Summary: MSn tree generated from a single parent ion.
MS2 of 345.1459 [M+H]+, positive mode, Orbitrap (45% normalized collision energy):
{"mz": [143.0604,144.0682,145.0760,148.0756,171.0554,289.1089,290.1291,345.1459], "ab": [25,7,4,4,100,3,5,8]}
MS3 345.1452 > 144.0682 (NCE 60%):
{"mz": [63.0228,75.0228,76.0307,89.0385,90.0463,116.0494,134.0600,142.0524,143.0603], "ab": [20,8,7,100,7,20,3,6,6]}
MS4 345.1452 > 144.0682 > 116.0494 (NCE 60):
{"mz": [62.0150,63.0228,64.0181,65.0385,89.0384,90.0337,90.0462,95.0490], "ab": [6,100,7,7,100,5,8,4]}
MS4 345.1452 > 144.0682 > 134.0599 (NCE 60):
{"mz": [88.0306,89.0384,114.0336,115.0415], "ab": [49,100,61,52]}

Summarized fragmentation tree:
C19H17N6O+ -(C10H9N4O)-> C9H8N2+ -(CH2N)-> C8H6N+
1. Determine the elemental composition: C19H16N6O
2. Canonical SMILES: Cc1nc(-c2cccc(NC(=O)c3ccc(-n4ccnc4)cc3)c2)n[nH]1
